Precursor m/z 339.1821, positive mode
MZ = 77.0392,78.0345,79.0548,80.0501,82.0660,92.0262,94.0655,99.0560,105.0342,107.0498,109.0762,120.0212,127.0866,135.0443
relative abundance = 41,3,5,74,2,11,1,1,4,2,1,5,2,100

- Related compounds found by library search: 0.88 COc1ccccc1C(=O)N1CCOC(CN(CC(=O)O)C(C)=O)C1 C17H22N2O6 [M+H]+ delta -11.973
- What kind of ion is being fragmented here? [M+H]+
- Formula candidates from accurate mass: C19H22N4O2 (+1.6 ppm), C18H27ClN2O2 (-3.8 ppm), C14H23ClN8 (+4.1 ppm), C13H24F2N4O4 (-5.1 ppm); 38 CHNOPSFCl formulas within 10 ppm
- Empirical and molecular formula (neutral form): C19H22N4O2
- Diagnostic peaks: 77.0392 = phenyl
- What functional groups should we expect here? methoxy, tertiary amine, benzene ring, piperidine
- Translate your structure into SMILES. n1oc(-c2ccccc2OC)nc1C1CCN(Cc2cc[nH]c2)CC1
- Which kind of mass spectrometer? Bruker timsTOF Pro 2
- CE: 60 eV
- CCS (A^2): 179.2
